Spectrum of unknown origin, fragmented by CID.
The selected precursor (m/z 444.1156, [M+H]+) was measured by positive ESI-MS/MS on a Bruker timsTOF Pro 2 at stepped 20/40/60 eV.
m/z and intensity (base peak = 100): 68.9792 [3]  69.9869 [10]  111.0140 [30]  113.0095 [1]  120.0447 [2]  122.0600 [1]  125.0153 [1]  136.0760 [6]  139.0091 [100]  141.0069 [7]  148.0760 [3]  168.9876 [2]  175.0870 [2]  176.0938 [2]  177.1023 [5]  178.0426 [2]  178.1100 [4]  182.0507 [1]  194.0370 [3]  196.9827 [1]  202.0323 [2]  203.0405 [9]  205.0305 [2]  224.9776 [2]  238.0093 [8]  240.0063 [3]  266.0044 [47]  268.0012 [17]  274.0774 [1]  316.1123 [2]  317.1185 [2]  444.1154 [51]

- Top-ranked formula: C22H22ClN3O3S
- Propose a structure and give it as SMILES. N1(C(=O)c2sc(COc3ccc(Cl)cc3)nc2C)CCN(c2ccc(O)cc2)CC1
- Name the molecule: 4-(4-{2-[(4-chlorophenoxy)methyl]-4-methyl-1,3-thiazole-5-carbonyl}piperazin-1-yl)phenol
